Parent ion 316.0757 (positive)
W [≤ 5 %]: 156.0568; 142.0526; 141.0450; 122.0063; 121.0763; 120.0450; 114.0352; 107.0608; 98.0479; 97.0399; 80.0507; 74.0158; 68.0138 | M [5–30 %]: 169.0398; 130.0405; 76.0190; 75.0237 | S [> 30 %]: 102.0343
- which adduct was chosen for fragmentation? [M+H]+
- Possible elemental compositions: C11H16ClF2NO5 (-0.3 ppm), C15H10F5NO (+0.5 ppm), C15H13N3O3S (+2.1 ppm), C8H16ClFN5O3P (+6.6 ppm); 62 CHNOPSFCl formulas within 10 ppm
- Assigned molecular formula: C15H13N3O3S
- Structural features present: nitrile, sulfonamide, benzene ring, alkyne
- Please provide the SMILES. c1cc(C#N)cc(S(=O)(=O)N(CC#CC)c2cc(C)on2)c1
- Instrument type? Bruker timsTOF Pro 2
- Collision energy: 60 eV
- CCS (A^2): 169.2
